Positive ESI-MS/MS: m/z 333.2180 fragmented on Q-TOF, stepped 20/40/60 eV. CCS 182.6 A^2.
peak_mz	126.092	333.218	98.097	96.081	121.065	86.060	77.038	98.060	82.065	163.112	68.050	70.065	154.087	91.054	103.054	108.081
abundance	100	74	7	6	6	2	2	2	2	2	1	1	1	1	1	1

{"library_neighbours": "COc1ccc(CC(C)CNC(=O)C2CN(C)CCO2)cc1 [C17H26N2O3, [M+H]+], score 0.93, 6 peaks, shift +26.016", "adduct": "[M+H]+", "formula": "C19H28N2O3", "fragments": "126.092 C7H12NO+; 121.065 C8H9O+; 98.097 C6H12N+; 96.081 C6H10N+", "groups": "amide, tertiary amine, benzene ring, morpholine", "smiles": "CC(C)Oc1ccc(CCNC(=O)C2(N3CCOCC3)CC2)cc1"}
